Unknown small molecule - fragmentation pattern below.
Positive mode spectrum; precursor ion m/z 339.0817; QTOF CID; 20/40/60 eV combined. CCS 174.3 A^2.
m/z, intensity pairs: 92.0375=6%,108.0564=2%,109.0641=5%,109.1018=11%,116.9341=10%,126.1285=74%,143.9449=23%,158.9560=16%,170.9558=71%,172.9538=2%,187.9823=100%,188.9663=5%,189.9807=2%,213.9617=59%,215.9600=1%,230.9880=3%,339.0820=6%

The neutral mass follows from [M+H]+ as 339.0817 - 1.0073 = 338.0744 Da.
The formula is C14H19BrN4O (+0.6 ppm, RDBE 7).
Diagnostic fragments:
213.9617 C6H5BrN3O+, loss of C8H15N
187.9823 C5H7BrN3+, loss of C9H13NO
170.9558 C5H4BrN2+, loss of C9H16N2O
158.9560 C4H4BrN2+, loss of C10H16N2O
126.1285 C8H16N+, loss of C6H4BrN3O
Final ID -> O=C(NCc1ncc(Br)cn1)NC1CC12CCCCC2 | C14H19BrN4O
